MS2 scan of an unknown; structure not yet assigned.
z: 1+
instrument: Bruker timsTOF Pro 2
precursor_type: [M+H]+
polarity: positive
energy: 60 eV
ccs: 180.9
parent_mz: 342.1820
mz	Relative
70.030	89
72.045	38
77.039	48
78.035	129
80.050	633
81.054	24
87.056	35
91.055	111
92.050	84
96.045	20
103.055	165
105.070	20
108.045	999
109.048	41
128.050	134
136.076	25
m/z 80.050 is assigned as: C5H6N+
If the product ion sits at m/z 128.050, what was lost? C10H18N2O3
Which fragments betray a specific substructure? 91.055 = benzyl/tropylium; 77.039 = phenyl
Give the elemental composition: C19H23N3O3
SMILES: CCOc1ncccc1CNC(=O)N1CCOCC1c1ccccc1
